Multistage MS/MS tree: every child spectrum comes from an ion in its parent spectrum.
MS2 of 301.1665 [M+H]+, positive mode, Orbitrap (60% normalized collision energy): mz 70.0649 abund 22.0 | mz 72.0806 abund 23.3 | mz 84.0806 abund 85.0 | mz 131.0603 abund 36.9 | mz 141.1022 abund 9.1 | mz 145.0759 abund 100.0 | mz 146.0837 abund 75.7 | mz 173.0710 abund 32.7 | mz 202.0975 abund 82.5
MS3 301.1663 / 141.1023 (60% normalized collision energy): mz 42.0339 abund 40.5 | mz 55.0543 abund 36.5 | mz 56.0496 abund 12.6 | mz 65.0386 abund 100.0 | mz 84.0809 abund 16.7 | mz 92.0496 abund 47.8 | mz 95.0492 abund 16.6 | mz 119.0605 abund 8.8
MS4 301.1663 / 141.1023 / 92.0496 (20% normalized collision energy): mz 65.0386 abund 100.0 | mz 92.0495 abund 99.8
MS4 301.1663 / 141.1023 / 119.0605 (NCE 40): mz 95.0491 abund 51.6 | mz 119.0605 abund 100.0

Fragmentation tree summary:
C16H21N4O2+, minus C9H8N2O gives C7H13N2O+, minus CH7NO gives C6H6N+
C16H21N4O2+, minus C9H8N2O gives C7H13N2O+, minus H6O gives C7H7N2+
1. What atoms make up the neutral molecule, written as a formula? C16H20N4O2
2. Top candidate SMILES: Cc1nc2ccccc2n1CC(=O)N1CC(=O)NCC1(C)C
